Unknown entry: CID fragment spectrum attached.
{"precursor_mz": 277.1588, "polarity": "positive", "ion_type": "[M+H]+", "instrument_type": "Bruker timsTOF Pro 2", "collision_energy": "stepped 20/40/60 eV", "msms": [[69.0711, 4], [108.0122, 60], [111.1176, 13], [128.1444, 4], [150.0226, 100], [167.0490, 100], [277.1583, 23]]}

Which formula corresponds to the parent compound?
C12H24N2O3S
Which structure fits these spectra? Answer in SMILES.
O=S(C)(=O)NCCC(=O)NC1CCCCCCC1
Structure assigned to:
N-cyclooctyl-3-methanesulfonamidopropanamide
